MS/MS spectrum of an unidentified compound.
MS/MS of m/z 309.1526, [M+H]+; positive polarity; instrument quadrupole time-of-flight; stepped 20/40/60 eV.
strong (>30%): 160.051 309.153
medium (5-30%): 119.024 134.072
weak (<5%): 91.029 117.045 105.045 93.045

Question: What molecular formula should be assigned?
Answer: C15H18F2N4O
Question: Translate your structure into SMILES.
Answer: C(CC1CCC(F)(F)C1)NC(=O)Nc1ccc2nccn2c1
Question: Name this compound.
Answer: 3-[2-(3,3-difluorocyclopentyl)ethyl]-1-{imidazo[1,2-a]pyridin-6-yl}urea
